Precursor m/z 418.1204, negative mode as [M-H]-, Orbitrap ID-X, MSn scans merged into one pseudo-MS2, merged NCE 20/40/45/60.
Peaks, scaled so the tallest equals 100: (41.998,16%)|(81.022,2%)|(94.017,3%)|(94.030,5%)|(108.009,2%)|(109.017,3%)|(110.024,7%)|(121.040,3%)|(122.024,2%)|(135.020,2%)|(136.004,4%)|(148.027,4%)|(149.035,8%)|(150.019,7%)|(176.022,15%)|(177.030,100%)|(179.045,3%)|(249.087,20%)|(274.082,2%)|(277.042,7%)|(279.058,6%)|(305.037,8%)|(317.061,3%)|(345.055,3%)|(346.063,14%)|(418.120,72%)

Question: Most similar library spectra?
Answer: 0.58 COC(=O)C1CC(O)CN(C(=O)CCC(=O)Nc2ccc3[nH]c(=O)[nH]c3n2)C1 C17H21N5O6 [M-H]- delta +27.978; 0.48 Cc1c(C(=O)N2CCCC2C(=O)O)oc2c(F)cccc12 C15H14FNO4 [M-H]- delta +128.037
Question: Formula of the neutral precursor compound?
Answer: C20H19F2N3O5
Question: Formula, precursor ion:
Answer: C20H18F2N3O5-
Question: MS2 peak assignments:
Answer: 249.087 C12H13N2O4-; 177.030 C8H5N2O3-; 176.022 C8H4N2O3-; 150.019 C7H4NO3-; 149.035 C7H5N2O2-; 110.024 C5H4NO2-; 94.030 C5H4NO-; 41.998 CNO-
Question: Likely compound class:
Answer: Pyridinecarboxylic acids and derivatives
Question: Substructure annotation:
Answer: amide; lactam; benzene ring; pyridine; aryl fluoride
Question: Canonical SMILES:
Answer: CC1CCOC2Cn3cc(C(=O)NCc4ccc(F)cc4F)c(=O)c(O)c3C(=O)N12
Question: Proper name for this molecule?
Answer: Dolutegravir
